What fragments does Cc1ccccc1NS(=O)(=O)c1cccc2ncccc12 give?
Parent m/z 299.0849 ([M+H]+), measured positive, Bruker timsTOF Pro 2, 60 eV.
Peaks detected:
|m/z|intensité|attribution|
|---|---|---|
|78.0463|42|C6H6+|
|102.0467|235||
|103.0416|32||
|106.0653|171|C7H8N+|
|128.0500|133|C9H6N+|
|129.0578|999|C9H7N+|
Collision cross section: 163.5
